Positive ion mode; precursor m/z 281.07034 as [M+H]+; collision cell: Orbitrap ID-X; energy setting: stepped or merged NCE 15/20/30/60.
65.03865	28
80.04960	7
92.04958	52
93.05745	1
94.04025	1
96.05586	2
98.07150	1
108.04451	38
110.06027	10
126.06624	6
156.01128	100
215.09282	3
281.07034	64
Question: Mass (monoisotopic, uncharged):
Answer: 280.0630
Question: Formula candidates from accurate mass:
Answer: C11H12N4O3S (+0.2 ppm), C9H14F2N4S2 (+1.0 ppm), C19H8N2O (-2.1 ppm); 23 CHNOPSFCl formulas within 5 ppm
Question: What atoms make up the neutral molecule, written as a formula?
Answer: C11H12N4O3S
Question: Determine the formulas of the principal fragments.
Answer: 156.01128 C6H6NO2S+, 126.06624 C5H8N3O+, 92.04958 C6H6N+
Question: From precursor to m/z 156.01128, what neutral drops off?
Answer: C5H7N3O
Question: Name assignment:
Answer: Sulfalene
Question: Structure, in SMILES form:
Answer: COc1nccnc1NS(=O)(=O)c1ccc(N)cc1
